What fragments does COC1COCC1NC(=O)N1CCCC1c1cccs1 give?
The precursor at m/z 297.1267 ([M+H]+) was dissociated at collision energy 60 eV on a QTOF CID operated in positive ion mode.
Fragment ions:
+++ above 30% of base peak | 97.0113 [C5H5S+]; 103.0548
++ 5-30% | 70.0659 [C4H8N+]; 77.0393; 91.0547; 104.0621; 135.0267 [C8H7S+]; 137.0424 [C8H9S+]
